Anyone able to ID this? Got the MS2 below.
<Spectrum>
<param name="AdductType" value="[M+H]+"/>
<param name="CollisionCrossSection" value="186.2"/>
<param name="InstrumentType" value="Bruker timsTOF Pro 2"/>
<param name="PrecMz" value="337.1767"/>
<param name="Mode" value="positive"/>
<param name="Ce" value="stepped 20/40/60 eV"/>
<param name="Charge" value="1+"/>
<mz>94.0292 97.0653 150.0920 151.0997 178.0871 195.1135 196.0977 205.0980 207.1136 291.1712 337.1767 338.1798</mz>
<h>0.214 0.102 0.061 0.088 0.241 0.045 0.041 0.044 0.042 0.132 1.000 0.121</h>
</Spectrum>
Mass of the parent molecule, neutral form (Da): 336.1685. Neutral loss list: CH2O2 (formic acid (or H2O + CO)) to 291.1712. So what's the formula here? C17H24N2O5. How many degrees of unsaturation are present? 7. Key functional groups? carboxylic acid, amide, phenol, pyridine. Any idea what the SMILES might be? CC(C)Cc1cc(C(=O)NC(C(=O)O)C2CCCOC2)cc(O)n1.
